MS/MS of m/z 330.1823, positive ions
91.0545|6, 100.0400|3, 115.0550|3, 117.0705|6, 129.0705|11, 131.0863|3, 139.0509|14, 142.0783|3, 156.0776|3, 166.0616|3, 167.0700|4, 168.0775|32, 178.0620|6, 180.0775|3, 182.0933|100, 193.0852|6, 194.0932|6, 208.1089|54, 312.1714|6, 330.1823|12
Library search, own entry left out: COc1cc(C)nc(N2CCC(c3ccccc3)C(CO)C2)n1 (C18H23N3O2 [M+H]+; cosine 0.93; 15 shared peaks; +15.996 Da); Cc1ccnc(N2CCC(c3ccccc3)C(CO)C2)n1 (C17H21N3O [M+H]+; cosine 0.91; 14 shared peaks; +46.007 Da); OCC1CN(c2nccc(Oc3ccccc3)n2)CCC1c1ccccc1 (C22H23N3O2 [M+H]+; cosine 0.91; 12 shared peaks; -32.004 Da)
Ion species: [M+H]+
What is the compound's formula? C18H23N3O3
Formula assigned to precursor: C18H24N3O3+
Major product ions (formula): 208.1089 C10H14N3O2+; 182.0933 C8H12N3O2+; 168.0775 C7H10N3O2+
Functional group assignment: alcohol, methoxy, benzene ring, piperidine, pyrimidine
2D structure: COc1cc(OC)nc(N2CCC(c3ccccc3)C(CO)C2)n1
Proposed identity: [(3R,4R)-1-(4,6-dimethoxypyrimidin-2-yl)-4-phenylpiperidin-3-yl]methanol
Which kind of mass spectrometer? Bruker timsTOF Pro 2
CE: 40 eV
Collision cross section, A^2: 177.4
